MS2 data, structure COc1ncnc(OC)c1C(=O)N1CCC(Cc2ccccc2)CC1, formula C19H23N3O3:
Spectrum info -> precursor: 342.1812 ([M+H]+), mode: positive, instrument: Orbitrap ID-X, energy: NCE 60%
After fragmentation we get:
**Large [30-100%]** 42.0337, 167.0451, 91.0539
**Medium [5-30%]** 117.0695
**Small [0-5%]** 121.0646
